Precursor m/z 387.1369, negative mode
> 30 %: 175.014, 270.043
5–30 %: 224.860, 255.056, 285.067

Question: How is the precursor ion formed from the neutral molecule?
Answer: [M+HCOO]-
Question: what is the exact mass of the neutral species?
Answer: 342.1380
Question: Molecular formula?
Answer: C19H19FN2O3
Question: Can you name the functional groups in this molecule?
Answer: amide; lactam; benzene ring; aryl fluoride
Question: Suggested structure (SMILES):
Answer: CN1C(=O)C(C)(C)COc2cc(NC(=O)c3cccc(F)c3)ccc21
Question: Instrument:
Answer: Orbitrap ID-X
Question: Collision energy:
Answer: NCE 60%
